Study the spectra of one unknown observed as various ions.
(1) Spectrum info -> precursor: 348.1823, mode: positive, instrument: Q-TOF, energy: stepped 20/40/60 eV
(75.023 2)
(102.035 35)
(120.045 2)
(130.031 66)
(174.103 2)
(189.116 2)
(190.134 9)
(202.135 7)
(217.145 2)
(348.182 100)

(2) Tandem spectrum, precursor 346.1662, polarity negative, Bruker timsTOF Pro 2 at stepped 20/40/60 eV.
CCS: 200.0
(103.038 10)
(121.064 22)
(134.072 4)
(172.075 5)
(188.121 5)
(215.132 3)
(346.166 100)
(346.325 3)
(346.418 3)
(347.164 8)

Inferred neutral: 347.1750 from 348.1823 as [M+H]+; 347.1735 from 346.1662 as [M-H]-
What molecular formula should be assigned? C20H21N5O. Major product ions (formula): from the [M+H]+ precursor, 202.135 C12H16N3+, 190.134 C11H16N3+, 130.031 C8H4NO+, 102.035 C7H4N+. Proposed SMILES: N#Cc1ccc(C(=O)N2CC(c3nc(C4CC4)n[nH]3)C(C3CC3)C2)cc1.
